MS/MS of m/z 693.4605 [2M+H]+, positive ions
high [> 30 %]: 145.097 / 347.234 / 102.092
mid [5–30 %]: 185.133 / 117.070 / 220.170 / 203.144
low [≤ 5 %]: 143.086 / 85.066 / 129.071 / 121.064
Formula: C20H30N2O3
Smiles: O=C(NC1CCOCC1)NC(c1ccccc1)C1(CO)CCCCC1
Instrument: Bruker timsTOF Pro 2
Collision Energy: 40 eV
Ccs: 269.9
